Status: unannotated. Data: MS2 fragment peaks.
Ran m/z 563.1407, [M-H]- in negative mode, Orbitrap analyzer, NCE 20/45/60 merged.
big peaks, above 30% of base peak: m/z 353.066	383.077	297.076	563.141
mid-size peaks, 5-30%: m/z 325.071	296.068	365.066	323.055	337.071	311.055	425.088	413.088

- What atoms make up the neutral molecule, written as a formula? C26H28O14
- Molecule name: Vicenin-1
- Suggested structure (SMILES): O=c1cc(-c2ccc(O)cc2)oc2c(C3OC(CO)C(O)C(O)C3O)c(O)c(C3OCC(O)C(O)C3O)c(O)c12
